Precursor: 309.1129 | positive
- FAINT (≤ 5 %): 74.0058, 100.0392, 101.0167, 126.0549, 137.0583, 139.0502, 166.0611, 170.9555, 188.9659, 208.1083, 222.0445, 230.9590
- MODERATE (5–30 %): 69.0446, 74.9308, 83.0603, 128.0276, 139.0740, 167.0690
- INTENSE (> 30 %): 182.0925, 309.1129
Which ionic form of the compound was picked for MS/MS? [M+H]+
Candidate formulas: C12H16N6O2S (+0.3 ppm), C12H13F5N4 (-1.3 ppm), C9H20ClF3N4S (+2.3 ppm), C17H18F2OS (+3.2 ppm); 25 CHNOPSFCl formulas within 5 ppm
Best-fit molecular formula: C12H16N6O2S
Identify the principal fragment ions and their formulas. 182.0925 C8H12N3O2+; 167.0690 C7H9N3O2+; 166.0611 C7H8N3O2+; 139.0740 C6H9N3O+; 139.0502 C6H7N2O2+; 128.0276 C4H6N3S+; 83.0603 C4H7N2+
The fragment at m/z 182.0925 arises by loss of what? C4H5N3S
Substructures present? methoxy, piperazine, pyrimidine
Write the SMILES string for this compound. n1cc(N2CCN(c3nc(OC)cc(OC)n3)CC2)ns1
Which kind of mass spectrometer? Orbitrap ID-X
CE: stepped or merged NCE 20/45/60
